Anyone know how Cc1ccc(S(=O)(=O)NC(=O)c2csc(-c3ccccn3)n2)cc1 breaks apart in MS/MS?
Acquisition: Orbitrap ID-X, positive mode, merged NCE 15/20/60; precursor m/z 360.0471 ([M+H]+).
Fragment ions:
strong (>30%): 91.054 161.017 188.028 207.022
medium (5-30%): 56.979 96.044 109.065 119.060 155.016 360.047
weak (<5%): 65.038 105.044 122.006 134.006 144.055 189.012
